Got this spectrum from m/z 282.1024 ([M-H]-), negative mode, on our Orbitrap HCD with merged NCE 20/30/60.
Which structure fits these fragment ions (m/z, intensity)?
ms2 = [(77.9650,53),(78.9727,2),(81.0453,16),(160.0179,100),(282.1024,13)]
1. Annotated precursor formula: C11H16N5O2S-
2. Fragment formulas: 160.0179 C4H6N3O2S-; 81.0453 C4H5N2-; 77.9650 NO2S-
3. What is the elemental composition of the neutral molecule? C11H17N5O2S
4. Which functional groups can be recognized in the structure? sulfonamide; pyrazole
5. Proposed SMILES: Cc1c(C(C)NS(=O)(=O)c2cnn(C)c2)cnn1C
